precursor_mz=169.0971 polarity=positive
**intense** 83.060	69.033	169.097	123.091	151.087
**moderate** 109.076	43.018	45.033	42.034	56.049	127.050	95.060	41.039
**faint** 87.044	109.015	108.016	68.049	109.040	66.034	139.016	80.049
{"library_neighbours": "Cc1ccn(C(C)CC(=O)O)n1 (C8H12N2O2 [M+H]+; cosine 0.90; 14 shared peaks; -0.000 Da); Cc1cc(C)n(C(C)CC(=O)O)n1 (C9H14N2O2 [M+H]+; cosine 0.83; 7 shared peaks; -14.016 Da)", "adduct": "[M+H]+", "neutral_mass": "168.0899", "formula": "C8H12N2O2", "fragments": "123.091 C7H11N2+; 83.060 C4H7N2+; 69.033 C4H5O+", "smiles": "Cc1ccn(CC(C)C(=O)O)n1", "instrument": "Orbitrap ID-X, MSn scans merged into one pseudo-MS2", "collision_energy": "stepped or merged NCE 20/30/40/60"}
